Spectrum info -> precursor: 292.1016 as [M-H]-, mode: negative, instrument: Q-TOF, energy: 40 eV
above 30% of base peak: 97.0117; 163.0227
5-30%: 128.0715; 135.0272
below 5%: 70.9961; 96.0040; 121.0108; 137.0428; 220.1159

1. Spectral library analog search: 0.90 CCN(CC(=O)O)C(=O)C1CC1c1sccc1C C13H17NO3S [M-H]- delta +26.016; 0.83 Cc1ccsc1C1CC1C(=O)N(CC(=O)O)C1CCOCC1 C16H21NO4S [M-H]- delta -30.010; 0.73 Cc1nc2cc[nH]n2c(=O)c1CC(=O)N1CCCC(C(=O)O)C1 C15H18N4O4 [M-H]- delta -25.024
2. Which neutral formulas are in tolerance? C15H19NO3S (+1.1 ppm), C9H20N5O2PS (+4.6 ppm), C11H18F2N3O2P (-5.4 ppm), C8H19F3N3O3P (-9.3 ppm); 27 CHNOPSFCl formulas within 10 ppm
3. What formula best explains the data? C15H19NO3S
4. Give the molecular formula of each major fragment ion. 163.0227 C9H7OS-, 135.0272 C8H7S-, 128.0715 C6H10NO2-, 97.0117 C5H5S-
5. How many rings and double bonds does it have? 7
6. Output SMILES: Cc1ccsc1C1CC1C(=O)N1CCCCC1C(=O)O
